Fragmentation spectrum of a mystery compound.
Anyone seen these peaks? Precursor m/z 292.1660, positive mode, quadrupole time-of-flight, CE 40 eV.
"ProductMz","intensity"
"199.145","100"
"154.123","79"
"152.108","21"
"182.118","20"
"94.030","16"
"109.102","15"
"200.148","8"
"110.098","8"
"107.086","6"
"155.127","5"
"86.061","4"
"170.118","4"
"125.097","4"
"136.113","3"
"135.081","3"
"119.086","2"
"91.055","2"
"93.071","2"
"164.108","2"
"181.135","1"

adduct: [M+H]+
formula: C15H21N3O3
smiles: NC(=O)C1CCC(C2CCN(C(=O)c3ccc[nH]3)CC2)O1
